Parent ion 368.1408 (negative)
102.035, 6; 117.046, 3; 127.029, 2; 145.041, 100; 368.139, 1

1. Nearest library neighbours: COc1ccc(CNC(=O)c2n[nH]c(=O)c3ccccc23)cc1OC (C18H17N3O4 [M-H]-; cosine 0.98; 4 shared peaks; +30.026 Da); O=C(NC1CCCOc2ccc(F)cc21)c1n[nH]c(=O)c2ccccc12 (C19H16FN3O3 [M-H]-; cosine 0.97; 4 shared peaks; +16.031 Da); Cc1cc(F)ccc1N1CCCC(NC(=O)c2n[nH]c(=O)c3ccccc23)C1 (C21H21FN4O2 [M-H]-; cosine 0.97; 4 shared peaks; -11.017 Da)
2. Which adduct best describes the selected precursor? [M-H]-
3. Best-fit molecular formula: C23H19N3O2
4. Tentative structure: CC(NC(=O)c1n[nH]c(=O)c2ccccc12)(c1ccccc1)c1ccccc1
5. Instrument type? Bruker timsTOF Pro 2
6. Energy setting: 40 eV
7. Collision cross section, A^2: 197.9
